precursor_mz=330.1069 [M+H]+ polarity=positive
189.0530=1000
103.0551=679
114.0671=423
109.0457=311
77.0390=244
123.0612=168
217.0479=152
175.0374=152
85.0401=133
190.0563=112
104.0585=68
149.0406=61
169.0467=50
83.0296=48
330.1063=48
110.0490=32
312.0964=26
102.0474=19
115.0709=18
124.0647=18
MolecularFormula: C14H14F3N3O3
Peak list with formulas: 217.0479 C10H8F3O2+; 189.0530 C9H8F3O+; 175.0374 C8H6F3O+; 114.0671 C4H8N3O+; 85.0401 C3H5N2O+; 77.0390 C6H5+
Which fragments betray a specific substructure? 77.0390 = phenyl
Tentative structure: Cc1noc(CNC(=O)CCc2ccccc2OC(F)(F)F)n1
Which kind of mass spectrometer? Bruker timsTOF Pro 2
Which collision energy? 20/40/60 eV combined
Collision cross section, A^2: 162.1
